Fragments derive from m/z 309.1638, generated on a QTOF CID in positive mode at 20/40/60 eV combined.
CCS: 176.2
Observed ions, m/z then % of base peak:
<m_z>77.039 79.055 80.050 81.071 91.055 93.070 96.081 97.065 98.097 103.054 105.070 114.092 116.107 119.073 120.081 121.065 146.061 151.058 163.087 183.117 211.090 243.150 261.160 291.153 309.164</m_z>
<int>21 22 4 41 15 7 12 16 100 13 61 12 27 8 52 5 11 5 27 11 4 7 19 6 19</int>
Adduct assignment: [M+H]+
Assign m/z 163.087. C9H11N2O+
Precursor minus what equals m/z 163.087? C7H14OS
Best-fit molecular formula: C16H24N2O2S
Which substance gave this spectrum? 1-(4-hydroxycyclohexyl)-3-({3-[(methylsulfanyl)methyl]phenyl}methyl)urea
Predicted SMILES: CSCc1cccc(CNC(=O)NC2CCC(O)CC2)c1
